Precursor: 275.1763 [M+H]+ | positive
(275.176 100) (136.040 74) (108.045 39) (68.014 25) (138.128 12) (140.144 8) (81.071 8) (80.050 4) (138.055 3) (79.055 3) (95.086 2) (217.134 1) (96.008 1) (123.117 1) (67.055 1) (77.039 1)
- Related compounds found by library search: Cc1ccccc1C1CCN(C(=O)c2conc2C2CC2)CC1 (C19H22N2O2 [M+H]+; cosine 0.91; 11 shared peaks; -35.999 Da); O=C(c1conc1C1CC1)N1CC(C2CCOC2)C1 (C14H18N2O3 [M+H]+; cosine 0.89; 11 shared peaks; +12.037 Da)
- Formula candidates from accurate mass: C14H27O3P (-2.8 ppm), C16H22N2O2 (+3.3 ppm), C11H23ClN6 (+6.4 ppm); 10 CHNOPSFCl formulas within 10 ppm
- Provide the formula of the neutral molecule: C16H22N2O2
- Identify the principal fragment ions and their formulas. 136.040 C7H6NO2+; 108.045 C6H6NO+; 68.014 C3H2NO+
- Proposed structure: O=C(c1conc1C1CC1)N1CCCC2(CCCC2)C1
- Instrument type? Bruker timsTOF Pro 2
- Energy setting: 20/40/60 eV combined
